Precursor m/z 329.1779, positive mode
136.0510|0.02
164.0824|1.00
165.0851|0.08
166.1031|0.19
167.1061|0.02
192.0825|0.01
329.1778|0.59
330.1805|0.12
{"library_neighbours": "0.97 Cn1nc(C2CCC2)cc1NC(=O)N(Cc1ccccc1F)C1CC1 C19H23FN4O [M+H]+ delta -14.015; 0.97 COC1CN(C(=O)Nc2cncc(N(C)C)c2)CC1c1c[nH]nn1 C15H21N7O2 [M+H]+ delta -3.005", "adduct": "[M+H]+", "formula": "C18H21FN4O", "rdbe": "10", "smiles": "Cc1cc(F)cc2c1CN(C(=O)Nc1cn(C)nc1C1CC1)CC2", "instrument": "Bruker timsTOF Pro 2", "collision_energy": "20 eV", "ccs": "186.7"}
